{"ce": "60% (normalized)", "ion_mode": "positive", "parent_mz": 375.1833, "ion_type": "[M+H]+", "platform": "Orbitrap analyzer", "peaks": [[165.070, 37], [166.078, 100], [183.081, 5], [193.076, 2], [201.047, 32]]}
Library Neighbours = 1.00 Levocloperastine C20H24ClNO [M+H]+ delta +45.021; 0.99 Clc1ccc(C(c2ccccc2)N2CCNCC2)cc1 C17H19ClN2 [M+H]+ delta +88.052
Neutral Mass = 374.1761
Formula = C21H27ClN2O2
Precursor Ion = C21H28ClN2O2+
Fragments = 201.047 C13H10Cl+, 166.078 C13H10+, 165.070 C13H9+
Class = Benzene and substituted derivatives / Diphenylmethanes
Name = hydroxyzine
Smiles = OCCOCCN1CCN(C(c2ccccc2)c2ccc(Cl)cc2)CC1
